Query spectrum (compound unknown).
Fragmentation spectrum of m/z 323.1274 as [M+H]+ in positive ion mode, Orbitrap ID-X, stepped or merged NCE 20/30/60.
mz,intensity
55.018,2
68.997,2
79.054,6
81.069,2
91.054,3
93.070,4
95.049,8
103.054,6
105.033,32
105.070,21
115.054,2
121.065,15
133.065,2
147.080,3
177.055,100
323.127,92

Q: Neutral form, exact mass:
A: 322.1205
Q: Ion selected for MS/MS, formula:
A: C20H19O4+
Q: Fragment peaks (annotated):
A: 177.055 C10H9O3+, 105.070 C8H9+, 105.033 C7H5O+
Q: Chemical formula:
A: C20H18O4
Q: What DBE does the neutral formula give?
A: 12
Q: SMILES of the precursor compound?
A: c1(=O)cc(C)c2ccc(OC(CC)C(=O)c3ccccc3)cc2o1
